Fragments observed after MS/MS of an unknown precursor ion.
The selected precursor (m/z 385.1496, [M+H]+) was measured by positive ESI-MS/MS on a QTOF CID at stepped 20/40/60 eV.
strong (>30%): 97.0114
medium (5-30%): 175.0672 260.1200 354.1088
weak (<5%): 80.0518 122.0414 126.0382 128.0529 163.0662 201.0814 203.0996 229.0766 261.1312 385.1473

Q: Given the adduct [M+H]+, what is the neutral mass? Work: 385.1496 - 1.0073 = 384.1423 Da.
Accurate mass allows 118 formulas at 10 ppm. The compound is C20H21FN4OS (+0.8 ppm, 12 rings plus double bonds).
Working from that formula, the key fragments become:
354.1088 C19H17FN3OS+, loss of methylamine (CH5N)
260.1200 C14H15FN3O+, loss of C6H7NS
201.0814 C12H10FN2+, loss of C8H12N2OS
175.0672 C10H8FN2+, loss of C10H14N2OS
Substructures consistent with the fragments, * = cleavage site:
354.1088 *C(=O)CC(CNCc1ccsc1)C(*)c1cnn(-c2ccc(F)cc2)c1
260.1200 *C1CC(=O)N(C)C1c1cnn(-c2ccc(F)cc2)c1
175.0672 *C(*)c1cnn(-c2ccc(F)cc2)c1
With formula C20H21FN4OS, the structure that explains the spectrum is CN1C(=O)CC(CNCc2ccsc2)C1c1cnn(-c2ccc(F)cc2)c1.
